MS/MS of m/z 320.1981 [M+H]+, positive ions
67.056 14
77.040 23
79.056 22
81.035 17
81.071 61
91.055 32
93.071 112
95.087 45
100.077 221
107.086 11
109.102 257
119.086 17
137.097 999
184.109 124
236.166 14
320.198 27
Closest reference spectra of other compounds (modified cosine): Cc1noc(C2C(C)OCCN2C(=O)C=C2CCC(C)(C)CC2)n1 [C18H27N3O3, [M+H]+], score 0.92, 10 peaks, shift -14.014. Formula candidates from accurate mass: C17H25N3O3 (+3.9 ppm), C11H26N7O2P (+7.1 ppm), C22H25NO (-8.7 ppm); 18 CHNOPSFCl formulas within 10 ppm. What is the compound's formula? C17H25N3O3. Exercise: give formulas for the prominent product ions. 184.109 C8H14N3O2+; 137.097 C9H13O+; 109.102 C8H13+; 100.077 C5H10NO+; 95.087 C7H11+; 93.071 C7H9+; 91.055 C7H7+; 81.071 C6H9+. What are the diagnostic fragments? 100.077 = methylene-morpholinium. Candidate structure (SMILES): C1CN(C(=O)C=C2CCC(C)CC2)C(c2nc(C)no2)C(C)O1. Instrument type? Bruker timsTOF Pro 2. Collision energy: stepped 20/40/60 eV. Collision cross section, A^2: 258.8.
